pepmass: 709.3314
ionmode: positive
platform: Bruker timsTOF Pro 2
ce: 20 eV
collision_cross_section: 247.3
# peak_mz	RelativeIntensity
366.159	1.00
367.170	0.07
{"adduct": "[2M+Na]+", "formula": "C19H22FN3O2", "fragments": "366.159 C19H22FN3NaO2+"}
